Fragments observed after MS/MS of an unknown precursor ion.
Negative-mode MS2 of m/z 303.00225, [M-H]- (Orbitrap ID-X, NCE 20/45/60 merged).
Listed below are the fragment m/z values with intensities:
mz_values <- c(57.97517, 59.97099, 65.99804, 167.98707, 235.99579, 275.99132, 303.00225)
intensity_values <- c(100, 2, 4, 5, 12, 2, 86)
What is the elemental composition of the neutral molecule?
C12H8N4O2S2
Deduced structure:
N#CC1C(=O)Nc2[nH]c(=S)[nH]c(=O)c2C1c1cccs1
